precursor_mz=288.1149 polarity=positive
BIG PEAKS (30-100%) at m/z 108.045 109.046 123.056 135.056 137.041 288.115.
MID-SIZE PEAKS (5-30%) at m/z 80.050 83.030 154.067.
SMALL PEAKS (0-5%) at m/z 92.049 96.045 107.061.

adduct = [M+H]+
candidate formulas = C7H16ClF2N7O (+1.2 ppm), C12H15F2N3O3 (-1.8 ppm), C15H14FN3O2 (+2.2 ppm), C9H16F3N3O4 (-5.8 ppm); 30 CHNOPSFCl formulas within 10 ppm
formula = C15H14FN3O2
diagnostic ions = 109.046 = fluorobenzyl
smiles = Cc1ccc(F)c(C(=O)N2CCc3nc[nH]c(=O)c3C2)c1
instrument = Bruker timsTOF Pro 2
collision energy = 20/40/60 eV combined
ccs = 167.8
